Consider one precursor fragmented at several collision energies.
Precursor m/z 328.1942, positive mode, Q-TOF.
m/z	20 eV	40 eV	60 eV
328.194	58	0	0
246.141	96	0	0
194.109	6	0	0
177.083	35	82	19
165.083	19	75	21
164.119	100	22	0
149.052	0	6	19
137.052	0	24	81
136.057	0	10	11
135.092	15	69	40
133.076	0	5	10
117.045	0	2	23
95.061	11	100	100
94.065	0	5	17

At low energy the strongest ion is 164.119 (C9H14N3+), but at high energy 95.061 (C5H7N2+) outgrows it.
Adduct: [M+H]+
Fragments: 246.141 C14H17FN3+; 177.083 C10H10FN2+; 165.083 C9H10FN2+; 164.119 C9H14N3+; 149.052 C8H6FN2+; 137.052 C7H6FN2+; 135.092 C8H11N2+; 117.045 C7H5N2+
Formula: C18H22FN5
Name: 1-ethyl-4-fluoro-2-{[2-(1-methyl-1H-pyrazol-4-yl)pyrrolidin-1-yl]methyl}-1H-1,3-benzodiazole
Smiles: CCn1c(CN2CCCC2c2cnn(C)c2)nc2c(F)cccc21
